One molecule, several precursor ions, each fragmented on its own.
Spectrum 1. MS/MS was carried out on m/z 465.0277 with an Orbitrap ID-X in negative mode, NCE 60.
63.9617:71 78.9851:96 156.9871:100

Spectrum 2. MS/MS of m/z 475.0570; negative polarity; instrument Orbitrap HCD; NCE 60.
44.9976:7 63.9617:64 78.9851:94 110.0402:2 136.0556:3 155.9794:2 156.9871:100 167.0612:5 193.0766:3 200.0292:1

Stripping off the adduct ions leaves 430.0583 from 465.0277 as [M+Cl]-; 430.0588 from 475.0570 as [M+HCOO]-.
Formula	C18H20ClFN2O3S2
Smiles	CS(=O)(=O)N(CC(=O)NCCSCc1cccc(Cl)c1)c1ccc(F)cc1
Name	N-{2-[(3-chlorobenzyl)sulfanyl]ethyl}-2-[4-fluoro(methylsulfonyl)anilino]acetamide
